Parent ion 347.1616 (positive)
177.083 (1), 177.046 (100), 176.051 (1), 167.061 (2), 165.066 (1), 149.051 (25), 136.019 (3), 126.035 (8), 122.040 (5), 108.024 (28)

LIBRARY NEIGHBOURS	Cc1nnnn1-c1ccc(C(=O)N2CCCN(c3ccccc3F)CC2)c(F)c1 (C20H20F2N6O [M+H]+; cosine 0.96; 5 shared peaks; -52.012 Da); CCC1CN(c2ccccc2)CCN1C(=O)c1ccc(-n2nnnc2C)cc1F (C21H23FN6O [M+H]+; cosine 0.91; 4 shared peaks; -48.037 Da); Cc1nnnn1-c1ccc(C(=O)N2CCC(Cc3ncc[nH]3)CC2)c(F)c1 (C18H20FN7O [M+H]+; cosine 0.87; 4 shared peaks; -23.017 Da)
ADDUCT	[M+H]+
FORMULA	C16H19FN6O2
PRECURSOR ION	C16H20FN6O2+
FRAGMENTS	122.040 C7H5FN+; 108.024 C6H3FN+
SMILES	Cc1nnnn1-c1ccc(C(=O)N2CCCC2C(=O)N(C)C)c(F)c1
INSTRUMENT	Orbitrap ID-X
COLLISION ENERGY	60% (normalized)
